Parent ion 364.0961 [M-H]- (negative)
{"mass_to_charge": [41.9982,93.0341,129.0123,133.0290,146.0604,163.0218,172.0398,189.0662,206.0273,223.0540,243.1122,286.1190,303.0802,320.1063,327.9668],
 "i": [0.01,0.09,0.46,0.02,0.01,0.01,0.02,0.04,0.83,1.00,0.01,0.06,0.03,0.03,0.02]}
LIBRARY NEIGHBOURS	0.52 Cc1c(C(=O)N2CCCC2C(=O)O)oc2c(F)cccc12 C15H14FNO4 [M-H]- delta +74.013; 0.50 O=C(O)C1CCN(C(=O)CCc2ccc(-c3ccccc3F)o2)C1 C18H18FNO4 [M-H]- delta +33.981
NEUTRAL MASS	365.1045
CANDIDATE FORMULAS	C15H21ClFNO6 (-2.1 ppm), C16H19N3O5S (-3.2 ppm), C12H15N9O3S (+4.2 ppm), C13H20ClF4NO4 (+4.6 ppm); 55 CHNOPSFCl formulas within 5 ppm
FORMULA	C16H19N3O5S
FRAGMENTS	286.1190 C15H16N3O3-; 223.0540 C10H11N2O2S-; 206.0273 C10H8NO2S-; 129.0123 C4H5N2OS-; 93.0341 C6H5O-
CLASS	Lactams / Beta lactams
NP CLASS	Amino acids and Peptides; β-lactams; Penicillins
SMILES	CC1(C)SC2C(NC(=O)C(N)c3ccc(O)cc3)C(=O)N2C1C(=O)O
NAME	amoxicillin
INSTRUMENT	Orbitrap ID-X
COLLISION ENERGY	NCE 20%
